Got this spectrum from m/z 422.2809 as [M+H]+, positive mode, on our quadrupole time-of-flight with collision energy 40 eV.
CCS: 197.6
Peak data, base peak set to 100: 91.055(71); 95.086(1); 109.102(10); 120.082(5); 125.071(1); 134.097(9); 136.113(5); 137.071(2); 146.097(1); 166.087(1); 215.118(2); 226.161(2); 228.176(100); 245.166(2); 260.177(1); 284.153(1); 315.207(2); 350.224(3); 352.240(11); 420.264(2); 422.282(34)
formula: C26H35N3O2
smiles: c1ccc(CN2CC3CCCCC(NCc4ccnc(OC5CCOC5)c4)C3C2)cc1
